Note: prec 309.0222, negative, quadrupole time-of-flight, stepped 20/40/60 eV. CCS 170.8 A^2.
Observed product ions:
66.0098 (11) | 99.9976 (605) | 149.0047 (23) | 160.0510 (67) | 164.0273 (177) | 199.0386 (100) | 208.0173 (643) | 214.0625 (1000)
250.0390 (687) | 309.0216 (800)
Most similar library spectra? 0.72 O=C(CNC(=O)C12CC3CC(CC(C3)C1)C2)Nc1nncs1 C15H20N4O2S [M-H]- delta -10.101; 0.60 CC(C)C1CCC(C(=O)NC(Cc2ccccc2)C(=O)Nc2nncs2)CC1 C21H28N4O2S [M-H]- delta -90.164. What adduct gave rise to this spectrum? [M-H]-. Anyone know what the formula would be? C12H11ClN4O2S. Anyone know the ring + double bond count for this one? 9. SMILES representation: CC(NC(=O)c1ccccc1Cl)C(=O)Nc1nncs1.
